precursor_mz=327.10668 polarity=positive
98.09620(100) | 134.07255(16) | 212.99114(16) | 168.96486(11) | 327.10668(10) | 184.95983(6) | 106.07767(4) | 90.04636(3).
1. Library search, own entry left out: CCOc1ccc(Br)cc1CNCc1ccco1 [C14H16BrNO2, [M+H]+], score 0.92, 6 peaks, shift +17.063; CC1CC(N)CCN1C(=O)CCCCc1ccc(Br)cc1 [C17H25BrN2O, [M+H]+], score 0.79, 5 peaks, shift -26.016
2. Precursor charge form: [M+H]+
3. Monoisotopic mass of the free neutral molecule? 326.0994
4. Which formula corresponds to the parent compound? C15H23BrN2O
5. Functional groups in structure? secondary amine; benzene ring; piperidine; aryl bromide
6. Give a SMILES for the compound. CCOc1ccc(Br)cc1CNCC1CCNCC1
7. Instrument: Orbitrap ID-X
8. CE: merged NCE 20/30/60
